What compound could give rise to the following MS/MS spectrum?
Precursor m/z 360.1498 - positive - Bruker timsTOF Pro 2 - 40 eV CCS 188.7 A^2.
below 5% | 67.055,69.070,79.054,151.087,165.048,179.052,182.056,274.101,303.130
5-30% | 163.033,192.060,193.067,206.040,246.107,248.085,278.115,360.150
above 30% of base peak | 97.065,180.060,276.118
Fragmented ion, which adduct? [M+H]+
Deduce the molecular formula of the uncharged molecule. C17H21N5O2S
Resolved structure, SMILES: Cc1noc(C(Nc2nc(C)nc3scc(C)c23)C2CCOCC2)n1
